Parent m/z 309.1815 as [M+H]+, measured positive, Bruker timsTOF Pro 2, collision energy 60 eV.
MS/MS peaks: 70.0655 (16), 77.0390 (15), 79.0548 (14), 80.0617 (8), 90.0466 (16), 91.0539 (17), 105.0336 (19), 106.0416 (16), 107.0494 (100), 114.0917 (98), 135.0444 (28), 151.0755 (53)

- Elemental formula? C16H24N2O4
- Connectivity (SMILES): COc1ccc(CNC(=O)C(C)N2CCOCC2)cc1OC
- Proper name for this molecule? N-[(3,4-dimethoxyphenyl)methyl]-2-(morpholin-4-yl)propanamide
